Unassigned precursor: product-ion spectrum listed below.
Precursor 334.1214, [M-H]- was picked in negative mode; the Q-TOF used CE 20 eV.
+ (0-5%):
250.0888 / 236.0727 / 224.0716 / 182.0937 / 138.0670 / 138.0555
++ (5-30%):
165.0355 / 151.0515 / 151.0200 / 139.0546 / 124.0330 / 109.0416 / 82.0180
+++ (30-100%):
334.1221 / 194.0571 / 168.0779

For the [M-H]- case the neutral comes to 334.1214 + 1.0073 = 335.1287 Da.
Accurate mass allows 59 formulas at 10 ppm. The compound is C16H18FN3O4 (+1.6 ppm, 9 rings plus double bonds).
Breaking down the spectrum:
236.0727 C12H11FNO3-, loss of C4H6N2O
194.0571 C8H8N3O3-, loss of C8H9FO
168.0779 C7H10N3O2-, loss of C9H7FO2
165.0355 C9H6FO2-, loss of C7H11N3O2
151.0515 C7H7N2O2-, loss of C9H10FNO2
151.0200 C8H4FO2-, loss of C8H13N3O2
138.0670 C6H8N3O-, loss of C10H9FO3
Bond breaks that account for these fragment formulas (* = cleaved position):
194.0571 *C(=O)NC1COCC1Oc1cn[nH]c1
168.0779 *NC1COCC1Oc1cn[nH]c1
165.0355 *C(=O)Cc1cc(F)ccc1OC
151.0515 *C1COCC1Oc1cn[nH]c1
Conclusion: 2-(5-fluoro-2-methoxyphenyl)-N-[(3S,4S)-4-(1H-pyrazol-4-yloxy)oxolan-3-yl]acetamide, C16H18FN3O4, COc1ccc(F)cc1CC(=O)NC1COCC1Oc1cn[nH]c1.
